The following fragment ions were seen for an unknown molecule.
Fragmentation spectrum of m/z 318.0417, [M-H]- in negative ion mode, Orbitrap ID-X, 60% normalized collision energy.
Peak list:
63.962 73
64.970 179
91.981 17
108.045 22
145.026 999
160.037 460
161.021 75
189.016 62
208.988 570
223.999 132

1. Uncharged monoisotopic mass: 319.0490
2. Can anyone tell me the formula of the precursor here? C13H11F3NO3S-
3. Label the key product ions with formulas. 64.970 HO2S-, 63.962 O2S-
4. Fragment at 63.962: O2S-
5. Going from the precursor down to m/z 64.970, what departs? C13H10F3NO
6. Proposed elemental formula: C13H12F3NO3S
7. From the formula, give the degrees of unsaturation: 7
8. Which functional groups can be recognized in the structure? sulfonamide; benzene ring; furan; trifluoromethyl
9. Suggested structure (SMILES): N(CCc1ccoc1)S(=O)(=O)c1cccc(C(F)(F)F)c1
